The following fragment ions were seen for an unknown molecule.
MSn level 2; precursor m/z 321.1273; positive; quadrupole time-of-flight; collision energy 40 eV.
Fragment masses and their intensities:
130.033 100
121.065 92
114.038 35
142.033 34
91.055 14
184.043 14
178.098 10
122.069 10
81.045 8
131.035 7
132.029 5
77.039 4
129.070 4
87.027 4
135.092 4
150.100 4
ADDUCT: [M+H]+
NEUTRAL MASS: 320.1195
FORMULA: C16H20N2O3S
RDBE: 8
GROUPS: amide; methoxy; benzene ring; thiazole
SMILES: COc1cccc(CNC(=O)CCn2c(C)c(C)sc2=O)c1
